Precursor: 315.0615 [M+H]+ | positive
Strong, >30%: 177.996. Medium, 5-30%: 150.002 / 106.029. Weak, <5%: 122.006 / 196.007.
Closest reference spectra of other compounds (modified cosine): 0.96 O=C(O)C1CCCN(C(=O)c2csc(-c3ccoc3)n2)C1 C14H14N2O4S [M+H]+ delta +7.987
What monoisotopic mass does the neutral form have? 314.0537
Which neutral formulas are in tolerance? C13H12F2N2O3S (+1.8 ppm), C11H14F4N2S2 (+2.5 ppm), C12H17ClF2O3S (-4.1 ppm), C15H13ClF2O3 (+6.7 ppm); 82 CHNOPSFCl formulas within 10 ppm
Formula: C13H12F2N2O3S
Write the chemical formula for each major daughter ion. 177.996 C8H4NO2S+; 122.006 C6H4NS+
Sum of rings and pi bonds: 8
Functional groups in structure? amide; morpholine; furan; thiazole
So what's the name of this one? 2-(difluoromethyl)-4-[2-(furan-3-yl)-1,3-thiazole-4-carbonyl]morpholine
Structure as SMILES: O=C(c1csc(-c2ccoc2)n1)N1CCOC(C(F)F)C1
Instrument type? Bruker timsTOF Pro 2
Energy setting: 40 eV
CCS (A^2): 163.4
